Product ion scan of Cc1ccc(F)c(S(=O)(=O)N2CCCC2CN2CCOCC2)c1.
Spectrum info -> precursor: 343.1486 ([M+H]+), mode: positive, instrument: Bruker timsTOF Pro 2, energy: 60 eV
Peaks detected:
109.045:100[C7H6F+] 83.030:20 173.008:11[C7H6FO2S+] 100.077:11[C5H10NO+] 137.052:9 126.092:5[C7H12NO+] 125.041:3 82.066:3[C5H8N+] 89.039:2[C7H5+] 97.046:2[C6H6F+]
CCS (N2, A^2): 173.3
